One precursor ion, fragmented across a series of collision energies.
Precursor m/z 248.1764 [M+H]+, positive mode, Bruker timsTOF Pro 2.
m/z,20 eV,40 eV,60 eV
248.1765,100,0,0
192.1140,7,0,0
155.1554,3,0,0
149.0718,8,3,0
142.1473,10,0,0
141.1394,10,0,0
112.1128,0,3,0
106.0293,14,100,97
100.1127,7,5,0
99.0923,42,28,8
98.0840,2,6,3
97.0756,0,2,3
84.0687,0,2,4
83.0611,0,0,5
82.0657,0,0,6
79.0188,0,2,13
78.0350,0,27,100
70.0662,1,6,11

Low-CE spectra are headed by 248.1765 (C14H22N3O+); high-CE spectra are headed by 78.0350 (C5H4N+).
FRAGMENTS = 142.1473 C8H18N2+; 141.1394 C8H17N2+; 106.0293 C6H4NO+; 99.0923 C5H11N2+; 79.0188 C5H3O+; 78.0350 C5H4N+; 70.0662 C4H8N+
FORMULA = C14H21N3O
SMILES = CC(C)C1CN(C)CCN1Cc1ccc(C#N)o1
